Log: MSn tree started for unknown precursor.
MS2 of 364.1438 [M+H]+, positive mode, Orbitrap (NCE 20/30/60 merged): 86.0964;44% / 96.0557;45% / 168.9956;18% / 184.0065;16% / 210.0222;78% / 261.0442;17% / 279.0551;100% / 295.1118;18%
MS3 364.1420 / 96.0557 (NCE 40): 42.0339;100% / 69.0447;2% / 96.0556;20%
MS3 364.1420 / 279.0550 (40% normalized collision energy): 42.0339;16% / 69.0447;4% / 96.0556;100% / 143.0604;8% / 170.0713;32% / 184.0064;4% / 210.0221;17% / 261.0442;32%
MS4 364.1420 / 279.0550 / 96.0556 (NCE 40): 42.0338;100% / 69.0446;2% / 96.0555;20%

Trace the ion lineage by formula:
C16H22N5O3S+, minus C12H16N2O3S gives C4H6N3+
C16H22N5O3S+, minus C5H11N gives C11H11N4O3S+, minus C7H5NO3S gives C4H6N3+
{"formula": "C16H21N5O3S", "smiles": "O=C(NCCn1cncn1)c1ccccc1S(=O)(=O)N1CCCCC1"}
